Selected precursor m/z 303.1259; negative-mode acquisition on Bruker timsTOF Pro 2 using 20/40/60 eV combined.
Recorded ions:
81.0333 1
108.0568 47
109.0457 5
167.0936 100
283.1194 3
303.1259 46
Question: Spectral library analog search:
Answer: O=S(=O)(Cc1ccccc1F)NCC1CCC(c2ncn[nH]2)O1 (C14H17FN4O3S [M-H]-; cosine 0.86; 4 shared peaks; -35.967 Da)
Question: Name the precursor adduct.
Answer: [M-H]-
Question: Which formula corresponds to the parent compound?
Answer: C15H17FN4O2
Question: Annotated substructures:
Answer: amide; benzene ring; aryl fluoride
Question: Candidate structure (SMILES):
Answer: O=C(Cc1ccccc1F)NCC1CCC(c2ncn[nH]2)O1
